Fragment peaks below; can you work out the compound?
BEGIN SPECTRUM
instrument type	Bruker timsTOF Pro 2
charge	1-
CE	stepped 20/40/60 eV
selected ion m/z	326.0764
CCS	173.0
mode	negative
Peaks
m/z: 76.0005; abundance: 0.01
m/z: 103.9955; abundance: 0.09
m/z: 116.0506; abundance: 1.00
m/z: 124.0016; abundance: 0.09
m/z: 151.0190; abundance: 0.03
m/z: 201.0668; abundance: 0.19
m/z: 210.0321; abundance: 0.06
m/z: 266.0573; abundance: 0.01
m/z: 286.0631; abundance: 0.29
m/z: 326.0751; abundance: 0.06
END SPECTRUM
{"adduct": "[M-H]-", "formula": "C14H12F3N3O3", "name": "methyl 1-phenyl-5-[(2,2,2-trifluoroethyl)carbamoyl]-1H-pyrazole-3-carboxylate", "smiles": "COC(=O)c1cc(C(=O)NCC(F)(F)F)n(-c2ccccc2)n1"}
